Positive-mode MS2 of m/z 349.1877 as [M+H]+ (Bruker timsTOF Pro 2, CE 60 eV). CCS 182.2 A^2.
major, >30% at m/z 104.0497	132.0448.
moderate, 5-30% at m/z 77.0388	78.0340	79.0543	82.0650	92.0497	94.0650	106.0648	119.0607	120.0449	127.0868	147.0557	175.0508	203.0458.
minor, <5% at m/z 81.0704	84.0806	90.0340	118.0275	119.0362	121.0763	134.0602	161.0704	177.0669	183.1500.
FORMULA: C17H24N4O4
GROUPS: amide; imide; alcohol; aniline nitrogen; urea; benzene ring; piperidine
NAME: 1-[2-({3-[4-(hydroxymethyl)piperidine-1-carbonyl]phenyl}amino)acetyl]-3-methylurea
SMILES: c1(NCC(=O)NC(=O)NC)cccc(C(=O)N2CCC(CO)CC2)c1
